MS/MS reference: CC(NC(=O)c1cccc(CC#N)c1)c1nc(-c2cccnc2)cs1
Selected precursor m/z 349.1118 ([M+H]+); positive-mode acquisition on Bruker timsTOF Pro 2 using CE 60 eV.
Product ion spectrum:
89.040  14%; 92.050  8%; 104.050  25%; 109.012  8%; 116.050  43%; 131.061  8%; 136.022  71%; 144.047  28%; 163.033  67%; 189.049  100%; 190.044  85%; 204.059  14%
CCS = 179.9
